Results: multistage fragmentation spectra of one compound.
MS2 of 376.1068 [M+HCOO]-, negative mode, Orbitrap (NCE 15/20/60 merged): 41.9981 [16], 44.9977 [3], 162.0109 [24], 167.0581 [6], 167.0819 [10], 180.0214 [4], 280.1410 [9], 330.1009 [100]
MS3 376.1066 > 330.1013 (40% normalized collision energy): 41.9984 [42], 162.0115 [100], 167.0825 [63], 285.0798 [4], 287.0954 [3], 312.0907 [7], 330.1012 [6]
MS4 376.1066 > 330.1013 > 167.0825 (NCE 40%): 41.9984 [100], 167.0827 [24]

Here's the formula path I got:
C18H19ClN3O4- -(CH2O2)-> C17H17ClN3O2- -(C9H6ClN)-> C8H11N2O2-
What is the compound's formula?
C17H18ClN3O2
SMILES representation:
O=C(N)C1(NC(=O)c2ccc(Cl)c3ncccc23)CCCCC1
Can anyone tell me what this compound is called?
N-(1-carbamoylcyclohexyl)-8-chloroquinoline-5-carboxamide
